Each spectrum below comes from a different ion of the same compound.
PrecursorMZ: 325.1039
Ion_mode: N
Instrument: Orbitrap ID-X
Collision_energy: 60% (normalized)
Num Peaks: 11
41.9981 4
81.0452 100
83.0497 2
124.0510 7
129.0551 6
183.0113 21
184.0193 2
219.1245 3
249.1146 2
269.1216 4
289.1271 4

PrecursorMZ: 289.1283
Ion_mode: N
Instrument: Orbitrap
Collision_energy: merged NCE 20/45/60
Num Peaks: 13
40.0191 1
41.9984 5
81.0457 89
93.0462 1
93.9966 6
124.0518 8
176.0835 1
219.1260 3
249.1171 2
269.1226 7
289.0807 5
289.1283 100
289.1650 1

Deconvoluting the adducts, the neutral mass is 290.1345 from 325.1039 as [M+Cl]-; 290.1356 from 289.1283 as [M-H]-.
What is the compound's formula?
C12H17F3N4O
Give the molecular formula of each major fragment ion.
from the [M+Cl]- precursor, 289.1271 C12H16F3N4O-; 269.1216 C12H15F2N4O-; 124.0510 C5H6N3O-; 81.0452 C4H5N2-; 41.9981 CNO-
What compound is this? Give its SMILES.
C(=O)(NC1CCN(CC(F)(F)F)CC1)c1cnc(C)[nH]1
